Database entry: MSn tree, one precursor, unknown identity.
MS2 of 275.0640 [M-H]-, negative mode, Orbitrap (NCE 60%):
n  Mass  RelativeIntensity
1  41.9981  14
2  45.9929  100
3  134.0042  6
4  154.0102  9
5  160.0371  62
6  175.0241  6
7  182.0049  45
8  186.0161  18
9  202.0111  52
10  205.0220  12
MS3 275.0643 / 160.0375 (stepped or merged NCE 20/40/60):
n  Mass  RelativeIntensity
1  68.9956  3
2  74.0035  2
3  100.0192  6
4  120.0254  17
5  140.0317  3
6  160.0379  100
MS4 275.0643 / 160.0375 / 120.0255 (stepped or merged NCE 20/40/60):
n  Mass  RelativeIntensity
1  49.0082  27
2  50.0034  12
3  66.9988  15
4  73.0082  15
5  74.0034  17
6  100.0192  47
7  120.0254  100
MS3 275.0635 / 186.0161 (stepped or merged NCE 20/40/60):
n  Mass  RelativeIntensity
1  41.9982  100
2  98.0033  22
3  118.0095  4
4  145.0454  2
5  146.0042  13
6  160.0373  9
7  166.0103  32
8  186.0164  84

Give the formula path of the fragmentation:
C11H10F3N2O3-, minus C4H5NO3 gives C7H5F3N-, minus F2H2 gives C7H3FN-
1. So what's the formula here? C11H11F3N2O3
2. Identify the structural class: Benzenoids > Benzene and substituted derivatives > Trifluoromethylbenzenes
3. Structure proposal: CC(C)C(=O)Nc1ccc([N+](=O)[O-])c(C(F)(F)F)c1
4. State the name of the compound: flutamide
